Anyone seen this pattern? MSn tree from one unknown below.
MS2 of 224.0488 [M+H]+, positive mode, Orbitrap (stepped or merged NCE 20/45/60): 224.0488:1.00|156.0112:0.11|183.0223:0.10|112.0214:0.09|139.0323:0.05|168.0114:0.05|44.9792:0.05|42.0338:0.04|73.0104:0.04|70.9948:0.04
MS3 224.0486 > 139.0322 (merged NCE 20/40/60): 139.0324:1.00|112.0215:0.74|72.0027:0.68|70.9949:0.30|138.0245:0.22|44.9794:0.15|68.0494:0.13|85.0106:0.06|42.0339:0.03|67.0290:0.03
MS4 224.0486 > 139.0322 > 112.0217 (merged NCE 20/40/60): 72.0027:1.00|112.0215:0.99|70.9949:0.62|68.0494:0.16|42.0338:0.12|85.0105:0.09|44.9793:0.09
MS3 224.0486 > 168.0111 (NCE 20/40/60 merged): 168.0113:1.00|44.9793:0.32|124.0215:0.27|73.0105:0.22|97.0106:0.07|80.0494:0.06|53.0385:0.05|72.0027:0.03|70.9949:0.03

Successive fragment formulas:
C9H10N3O2S+ -(C2H4N2)-> C7H6NO2S+
Formula	C9H9N3O2S
Smiles	Cc1nc(-c2cnn(C)c2)sc1C(=O)O
Name	4-methyl-2-(1-methyl-1H-pyrazol-4-yl)-1,3-thiazole-5-carboxylic acid
